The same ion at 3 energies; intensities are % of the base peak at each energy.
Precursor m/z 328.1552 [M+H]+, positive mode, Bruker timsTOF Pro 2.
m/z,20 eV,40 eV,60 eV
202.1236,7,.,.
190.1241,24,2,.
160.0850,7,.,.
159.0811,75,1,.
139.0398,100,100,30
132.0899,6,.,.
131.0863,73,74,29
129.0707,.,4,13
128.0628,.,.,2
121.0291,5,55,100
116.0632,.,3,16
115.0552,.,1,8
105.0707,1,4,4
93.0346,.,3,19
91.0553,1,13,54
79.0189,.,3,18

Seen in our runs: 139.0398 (C7H7O3+) tops the low-energy scan, 121.0291 (C7H5O2+) tops the high-energy scan.
Q: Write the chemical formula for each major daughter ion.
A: 190.1241 C12H16NO+, 159.0811 C11H11O+, 139.0398 C7H7O3+, 131.0863 C10H11+, 129.0707 C10H9+, 121.0291 C7H5O2+, 116.0632 C9H8+, 93.0346 C6H5O+
Q: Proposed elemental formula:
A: C19H21NO4
Q: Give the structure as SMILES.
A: Cc1ccccc1C1(C(=O)N(C)Cc2cc(C(=O)O)c(C)o2)CC1
